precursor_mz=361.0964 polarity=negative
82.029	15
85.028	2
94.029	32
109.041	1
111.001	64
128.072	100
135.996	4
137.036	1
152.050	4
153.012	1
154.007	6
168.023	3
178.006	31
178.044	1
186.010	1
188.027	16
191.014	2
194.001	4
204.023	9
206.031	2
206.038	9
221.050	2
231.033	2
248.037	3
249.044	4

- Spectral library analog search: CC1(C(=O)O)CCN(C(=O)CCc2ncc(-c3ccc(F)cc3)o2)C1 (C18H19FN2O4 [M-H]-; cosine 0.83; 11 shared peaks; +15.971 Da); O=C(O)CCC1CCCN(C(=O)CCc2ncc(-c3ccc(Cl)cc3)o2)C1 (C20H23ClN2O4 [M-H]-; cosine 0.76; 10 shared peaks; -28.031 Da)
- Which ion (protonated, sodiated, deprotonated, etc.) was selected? [M-H]-
- Molecular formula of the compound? C18H19ClN2O4
- The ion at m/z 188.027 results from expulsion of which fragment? C7H11NO4
- Tentative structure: CC1(C(=O)O)CCN(C(=O)CCc2ncc(-c3ccc(Cl)cc3)o2)C1
- Compound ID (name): 1-{3-[5-(4-chlorophenyl)-1,3-oxazol-2-yl]propanoyl}-3-methylpyrrolidine-3-carboxylic acid
- Instrument: Bruker timsTOF Pro 2
- CE: 60 eV
- CCS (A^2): 183.4
